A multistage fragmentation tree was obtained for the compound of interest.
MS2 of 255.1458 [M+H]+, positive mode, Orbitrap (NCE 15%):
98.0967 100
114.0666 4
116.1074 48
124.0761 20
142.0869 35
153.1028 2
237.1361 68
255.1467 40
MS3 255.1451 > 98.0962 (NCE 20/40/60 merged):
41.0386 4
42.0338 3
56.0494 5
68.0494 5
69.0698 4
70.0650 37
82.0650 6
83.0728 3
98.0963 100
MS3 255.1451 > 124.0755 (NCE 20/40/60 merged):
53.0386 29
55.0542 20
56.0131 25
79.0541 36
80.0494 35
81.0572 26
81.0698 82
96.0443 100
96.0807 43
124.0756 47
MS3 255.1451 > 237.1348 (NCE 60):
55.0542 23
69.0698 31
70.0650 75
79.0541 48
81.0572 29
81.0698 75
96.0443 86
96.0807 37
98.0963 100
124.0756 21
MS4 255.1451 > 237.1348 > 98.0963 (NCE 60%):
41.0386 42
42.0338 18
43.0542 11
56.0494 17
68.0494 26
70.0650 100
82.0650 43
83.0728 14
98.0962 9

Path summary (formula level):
C11H19N4O3+ -(C5H7N3O3)-> C6H12N+
C11H19N4O3+ -(C4H9N3O2)-> C7H10NO+
C11H19N4O3+ -(H2O)-> C11H17N4O2+ -(C5H5N3O2)-> C6H12N+
What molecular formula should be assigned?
C11H18N4O3
Structure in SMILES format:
C1(C)(O)CCCN(C(=O)NCc2noc(C)n2)C1
